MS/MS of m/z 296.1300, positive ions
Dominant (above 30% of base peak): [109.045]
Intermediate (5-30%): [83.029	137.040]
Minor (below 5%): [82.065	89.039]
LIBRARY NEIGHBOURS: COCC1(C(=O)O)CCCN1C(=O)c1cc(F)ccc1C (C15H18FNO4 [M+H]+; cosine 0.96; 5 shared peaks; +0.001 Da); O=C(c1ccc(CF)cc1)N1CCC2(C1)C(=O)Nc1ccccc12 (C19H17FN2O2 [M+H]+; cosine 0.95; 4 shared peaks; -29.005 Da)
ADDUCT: [M+H]+
NEUTRAL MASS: 295.1220
FORMULA: C15H18FNO4
FRAGMENTS: 137.040 C8H6FO+; 109.045 C7H6F+
DIAGNOSTIC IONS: 109.045 = fluorobenzyl
GROUPS: carboxylic acid; amide; methoxy; benzene ring; pyrrolidine; aryl fluoride
NAME: 1-(3-fluoro-2-methylbenzoyl)-2-(methoxymethyl)pyrrolidine-2-carboxylic acid
SMILES: COCC1(C(=O)O)CCCN1C(=O)c1cccc(F)c1C
INSTRUMENT: Bruker timsTOF Pro 2
COLLISION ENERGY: 60 eV
CCS: 159.8
